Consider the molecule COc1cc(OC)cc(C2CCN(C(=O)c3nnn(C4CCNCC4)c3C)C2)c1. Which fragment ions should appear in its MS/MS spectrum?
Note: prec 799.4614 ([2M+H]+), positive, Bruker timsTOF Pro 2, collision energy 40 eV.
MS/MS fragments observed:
strong (>30%): 400.236 [C21H30N5O3+]
medium (5-30%): 165.103 167.119 289.155 372.229
weak (<5%): 82.066 [C5H8N+] 208.135 [C12H18NO2+]
